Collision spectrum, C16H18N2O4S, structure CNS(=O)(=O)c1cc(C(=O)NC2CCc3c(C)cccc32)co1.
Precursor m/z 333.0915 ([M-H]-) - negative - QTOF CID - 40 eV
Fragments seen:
m/z 63.963, Int. 10
m/z 64.971, Int. 22
m/z 67.019, Int. 12
m/z 68.999, Int. 8
m/z 81.022, Int. 7
m/z 93.997, Int. 100
m/z 109.017, Int. 12
m/z 110.025, Int. 9
m/z 129.070, Int. 4
m/z 144.082, Int. 15
m/z 160.006, Int. 3
m/z 160.011, Int. 2
m/z 214.086, Int. 3
m/z 240.104, Int. 5
m/z 254.106, Int. 2
